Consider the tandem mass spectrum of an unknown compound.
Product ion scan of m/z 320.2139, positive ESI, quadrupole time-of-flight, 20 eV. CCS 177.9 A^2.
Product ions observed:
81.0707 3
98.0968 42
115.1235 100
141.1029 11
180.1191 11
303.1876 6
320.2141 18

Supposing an [M+H]+ ion, M works out to 320.2139 - 1.0073 = 319.2066 Da.
Within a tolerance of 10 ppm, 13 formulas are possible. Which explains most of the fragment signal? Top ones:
C15H27F2N3O2 -1.6 ppm, 89%
C18H26FN3O +2.0 ppm, 98%
C10H25N9O3 -4.4 ppm, 89%
C11H23F2N9 +6.8 ppm, 89%
We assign C18H26FN3O, which fits the MS/MS peaks best (+2.0 ppm; RDBE = 7).
Diagnostic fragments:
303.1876 C18H24FN2O+, loss of ammonia (H3N)
180.1191 C11H15FN+, loss of C7H12N2O
141.1029 C7H13N2O+, loss of C11H14FN
115.1235 C6H15N2+, loss of C12H12FNO
98.0968 C6H12N+, loss of C12H15FN2O
Possible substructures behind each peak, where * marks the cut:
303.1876 *C1CCCCC1NC(=O)NC1CCC(c2cccc(F)c2)C1
180.1191 *NC1CCC(c2cccc(F)c2)C1
141.1029 *C(=O)NC1CCCCC1N
115.1235 *NC1CCCCC1N
Hence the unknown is NC1CCCCC1NC(=O)NC1CCC(c2cccc(F)c2)C1, corresponding to C18H26FN3O.
Stereochemical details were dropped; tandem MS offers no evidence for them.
